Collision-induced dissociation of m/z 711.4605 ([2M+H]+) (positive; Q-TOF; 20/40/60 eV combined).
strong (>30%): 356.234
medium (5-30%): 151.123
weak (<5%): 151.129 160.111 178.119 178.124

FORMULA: C21H29N3O2
FRAGMENTS: 356.234 C21H30N3O2+; 178.124 C11H16NO+; 151.123 C9H15N2+
SMILES: CCc1nn(C)c(CC)c1CC(=O)N1CCC(CO)(c2ccccc2)C1
